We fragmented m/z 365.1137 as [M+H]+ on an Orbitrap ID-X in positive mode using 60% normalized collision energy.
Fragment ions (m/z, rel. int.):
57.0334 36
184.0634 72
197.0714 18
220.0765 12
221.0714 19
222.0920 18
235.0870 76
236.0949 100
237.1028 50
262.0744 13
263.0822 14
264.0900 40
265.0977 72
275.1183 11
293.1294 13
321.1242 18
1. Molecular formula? C20H16N2O5
2. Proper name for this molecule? 10-Hydroxycamptothecin
3. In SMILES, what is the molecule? c12c(cc3n(c1=O)Cc1cc4cc(O)ccc4nc1-3)C(O)(CC)C(=O)OC2
